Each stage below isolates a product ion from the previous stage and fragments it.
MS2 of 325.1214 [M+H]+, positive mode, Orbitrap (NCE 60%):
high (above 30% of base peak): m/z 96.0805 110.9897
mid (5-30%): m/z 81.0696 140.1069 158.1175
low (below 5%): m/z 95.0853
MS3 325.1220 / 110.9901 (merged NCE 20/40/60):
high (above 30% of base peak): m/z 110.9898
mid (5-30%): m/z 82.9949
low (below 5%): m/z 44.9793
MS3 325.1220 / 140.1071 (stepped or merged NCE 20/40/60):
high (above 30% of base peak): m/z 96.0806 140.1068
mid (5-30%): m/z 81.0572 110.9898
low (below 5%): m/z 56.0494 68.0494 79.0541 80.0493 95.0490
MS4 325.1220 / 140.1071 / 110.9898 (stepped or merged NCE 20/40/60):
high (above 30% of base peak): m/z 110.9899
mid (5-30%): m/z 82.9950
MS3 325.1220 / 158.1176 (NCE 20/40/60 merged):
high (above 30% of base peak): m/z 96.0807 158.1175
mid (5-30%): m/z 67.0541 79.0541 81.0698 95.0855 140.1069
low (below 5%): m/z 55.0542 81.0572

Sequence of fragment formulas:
C15H21N2O4S+, minus C10H18N2O3 gives C5H3OS+
C15H21N2O4S+, minus C7H7NO3S gives C8H14NO+
C15H21N2O4S+, minus C7H5NO2S gives C8H16NO2+
1. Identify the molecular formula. C15H20N2O4S
2. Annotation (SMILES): O=C(O)CCC1CCCN(C(=O)CNC(=O)c2cccs2)C1
